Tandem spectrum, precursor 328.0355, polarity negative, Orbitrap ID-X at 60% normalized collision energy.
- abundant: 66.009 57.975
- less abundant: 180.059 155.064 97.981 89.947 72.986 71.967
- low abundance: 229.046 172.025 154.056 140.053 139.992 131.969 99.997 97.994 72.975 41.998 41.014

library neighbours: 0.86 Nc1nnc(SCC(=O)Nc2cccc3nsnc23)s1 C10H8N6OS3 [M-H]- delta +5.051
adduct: [M-H]-
formula: C11H15N5OS3
precursor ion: C11H14N5OS3-
fragments: 155.064 C7H11N2S-, 97.981 C2N3S-, 71.967 C2OS-, 57.975 CNS-
diagnostic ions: 41.998 = cyanate
smiles: CC(C)(C)c1csc(NC(=O)CSc2nnc(N)s2)n1
